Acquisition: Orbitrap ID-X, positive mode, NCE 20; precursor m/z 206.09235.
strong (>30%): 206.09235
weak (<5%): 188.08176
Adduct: [M+H]+
Formula: C10H11N3O2
Smiles: Cc1nc2c(cc1C(=O)O)c(C)nn2C
